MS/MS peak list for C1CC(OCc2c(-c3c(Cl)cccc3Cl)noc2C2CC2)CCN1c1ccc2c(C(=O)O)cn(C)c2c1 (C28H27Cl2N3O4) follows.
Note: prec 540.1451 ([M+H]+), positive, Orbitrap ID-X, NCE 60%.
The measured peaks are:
idx,Mass,Relative intensity
1,67.0541,9
2,69.0333,61
3,171.9719,11
4,197.9876,39
5,203.0820,28
6,212.0035,100
7,273.1246,4
8,274.1324,5
